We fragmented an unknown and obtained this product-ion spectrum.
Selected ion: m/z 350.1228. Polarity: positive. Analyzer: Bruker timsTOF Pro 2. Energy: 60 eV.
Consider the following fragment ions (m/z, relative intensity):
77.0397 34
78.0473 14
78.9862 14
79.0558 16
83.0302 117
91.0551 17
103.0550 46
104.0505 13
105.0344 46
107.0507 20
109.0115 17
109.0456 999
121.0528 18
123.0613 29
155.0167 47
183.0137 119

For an [M+H]+ ion, the uncharged species has mass 350.1228 - 1.0073 = 349.1155 Da.
Elemental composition C18H20FNO3S (+2.1 ppm, RDBE 9), picked from 80 formulas within 10 ppm.
Assigned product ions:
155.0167 C7H7O2S+, loss of C11H14FNO
109.0456 C7H6F+, loss of C11H15NO3S; fluorobenzyl
The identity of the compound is CC(C)(CNC(=O)c1cccc(S(C)(=O)=O)c1)c1ccccc1F, formula C18H20FNO3S.
